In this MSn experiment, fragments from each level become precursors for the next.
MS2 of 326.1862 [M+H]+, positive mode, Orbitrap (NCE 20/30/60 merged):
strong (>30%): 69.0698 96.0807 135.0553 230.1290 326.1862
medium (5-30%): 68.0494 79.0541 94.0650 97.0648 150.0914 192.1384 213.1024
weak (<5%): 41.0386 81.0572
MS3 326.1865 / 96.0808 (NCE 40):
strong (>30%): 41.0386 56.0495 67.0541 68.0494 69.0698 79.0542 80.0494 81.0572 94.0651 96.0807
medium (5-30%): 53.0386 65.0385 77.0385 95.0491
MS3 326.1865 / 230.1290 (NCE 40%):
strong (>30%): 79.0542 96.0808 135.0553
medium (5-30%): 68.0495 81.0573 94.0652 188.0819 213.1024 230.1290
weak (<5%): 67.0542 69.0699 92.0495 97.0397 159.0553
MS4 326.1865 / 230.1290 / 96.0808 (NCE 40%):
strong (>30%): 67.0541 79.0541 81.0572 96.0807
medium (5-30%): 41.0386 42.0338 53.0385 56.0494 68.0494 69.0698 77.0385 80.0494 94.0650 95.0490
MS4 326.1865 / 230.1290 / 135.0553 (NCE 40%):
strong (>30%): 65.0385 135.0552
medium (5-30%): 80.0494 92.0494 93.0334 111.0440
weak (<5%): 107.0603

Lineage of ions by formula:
C19H24N3O2+, minus C13H14N2O2 gives C6H10N+
C19H24N3O2+, minus C6H8O gives C13H16N3O+, minus C7H6N2O gives C6H10N+
C19H24N3O2+, minus C6H8O gives C13H16N3O+, minus C6H9N gives C7H7N2O+
formula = C19H23N3O2
smiles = C1CCCC1C(=O)N1CC2CCC2(Nc2nc3ccccc3o2)C1
name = N-{3-cyclopentanecarbonyl-3-azabicyclo[3.2.0]heptan-1-yl}-1,3-benzoxazol-2-amine
